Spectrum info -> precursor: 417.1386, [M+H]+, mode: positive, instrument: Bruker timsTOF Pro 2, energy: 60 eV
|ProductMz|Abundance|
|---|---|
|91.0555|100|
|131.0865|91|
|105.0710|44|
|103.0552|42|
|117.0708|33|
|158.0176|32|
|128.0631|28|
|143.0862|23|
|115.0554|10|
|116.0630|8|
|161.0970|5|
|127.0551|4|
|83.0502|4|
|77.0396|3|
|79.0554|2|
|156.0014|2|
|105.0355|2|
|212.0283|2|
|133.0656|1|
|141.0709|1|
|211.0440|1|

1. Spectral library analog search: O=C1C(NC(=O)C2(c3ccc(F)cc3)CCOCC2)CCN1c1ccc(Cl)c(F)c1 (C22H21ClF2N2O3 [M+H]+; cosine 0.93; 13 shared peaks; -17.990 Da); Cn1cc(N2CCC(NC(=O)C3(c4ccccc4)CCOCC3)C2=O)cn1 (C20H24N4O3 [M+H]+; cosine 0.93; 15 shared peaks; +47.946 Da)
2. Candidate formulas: C14H29ClN4O4S2 (-1.3 ppm), C13H26F5N2O3PS (-2.1 ppm), C22H22ClFN2O3 (+2.5 ppm), C16H23ClFN6O2P (+4.9 ppm), C21H19F3N4S (+7.4 ppm); 202 CHNOPSFCl formulas within 10 ppm
3. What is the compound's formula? C22H22ClFN2O3
4. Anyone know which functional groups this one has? amide; lactam; benzene ring; aryl fluoride; aryl chloride
5. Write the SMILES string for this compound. O=C1C(NC(=O)C2(c3ccccc3)CCOCC2)CCN1c1ccc(F)c(Cl)c1
